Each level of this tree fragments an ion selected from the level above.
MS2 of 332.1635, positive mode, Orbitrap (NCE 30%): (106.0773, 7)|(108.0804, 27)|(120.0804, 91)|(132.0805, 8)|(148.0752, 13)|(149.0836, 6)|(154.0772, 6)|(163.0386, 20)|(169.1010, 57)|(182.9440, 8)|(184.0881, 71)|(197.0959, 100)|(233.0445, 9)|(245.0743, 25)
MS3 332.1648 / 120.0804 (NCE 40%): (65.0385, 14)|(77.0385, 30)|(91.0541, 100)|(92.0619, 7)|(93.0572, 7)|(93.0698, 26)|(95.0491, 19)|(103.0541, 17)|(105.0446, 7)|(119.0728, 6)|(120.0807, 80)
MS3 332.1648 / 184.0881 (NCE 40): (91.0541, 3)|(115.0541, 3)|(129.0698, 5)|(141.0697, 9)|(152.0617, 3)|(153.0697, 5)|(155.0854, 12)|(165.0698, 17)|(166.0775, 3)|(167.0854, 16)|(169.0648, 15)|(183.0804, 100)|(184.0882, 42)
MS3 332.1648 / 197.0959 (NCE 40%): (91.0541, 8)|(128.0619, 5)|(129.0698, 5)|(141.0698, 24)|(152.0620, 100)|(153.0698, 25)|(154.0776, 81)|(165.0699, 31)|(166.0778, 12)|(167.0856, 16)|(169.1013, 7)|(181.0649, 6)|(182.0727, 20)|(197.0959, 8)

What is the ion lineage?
C22H22NO2+, minus C14H12O2 gives C8H10N+
C22H22NO2+, minus C9H10NO gives C13H12O+
C22H22NO2+, minus C8H9NO gives C14H13O+
ADDUCT	[M+H]+
FORMULA	C22H21NO2
SMILES	Cc1ccc(-c2ccc(OCC(=O)Nc3cccc(C)c3)cc2)cc1
